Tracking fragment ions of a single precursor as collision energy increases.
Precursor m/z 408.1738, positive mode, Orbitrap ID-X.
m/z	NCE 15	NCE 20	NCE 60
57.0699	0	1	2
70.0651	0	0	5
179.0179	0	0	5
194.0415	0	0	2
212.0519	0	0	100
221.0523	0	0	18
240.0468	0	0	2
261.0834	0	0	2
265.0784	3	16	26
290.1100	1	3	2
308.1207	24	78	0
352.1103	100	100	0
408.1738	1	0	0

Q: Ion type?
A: [M+H]+
Q: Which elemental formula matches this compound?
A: C20H23F2N3O4
Q: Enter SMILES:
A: COc1cc(C(=O)N2CCN(C(=O)OC(C)(C)C)CC2)nc2c(F)cc(F)cc12
